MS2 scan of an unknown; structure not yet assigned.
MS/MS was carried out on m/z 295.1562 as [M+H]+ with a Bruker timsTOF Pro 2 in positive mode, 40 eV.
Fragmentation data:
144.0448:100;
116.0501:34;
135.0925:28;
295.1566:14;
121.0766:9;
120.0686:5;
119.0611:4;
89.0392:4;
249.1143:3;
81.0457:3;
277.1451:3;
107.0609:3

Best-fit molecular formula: C17H18N4O
Connectivity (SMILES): Cc1cc(C#N)ccc1C(=O)NCC1CCn2ccnc2C1
